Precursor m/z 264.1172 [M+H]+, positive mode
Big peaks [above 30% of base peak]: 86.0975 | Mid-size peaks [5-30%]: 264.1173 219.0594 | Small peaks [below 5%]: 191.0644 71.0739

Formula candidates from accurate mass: C10H18FN3O2S (-1.7 ppm), C13H17N3OS (+2.6 ppm), C12H22ClNOS (-4.3 ppm), C10H15F2N3O3 (+6.7 ppm), C14H18NO2P (+9.2 ppm); 18 CHNOPSFCl formulas within 10 ppm. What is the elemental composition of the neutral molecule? C13H17N3OS. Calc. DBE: 7. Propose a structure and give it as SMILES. N(C)(C)C(CC)C(=O)Nc1nccc2sccc12. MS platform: Bruker timsTOF Pro 2. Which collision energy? 20 eV. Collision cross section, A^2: 160.8.
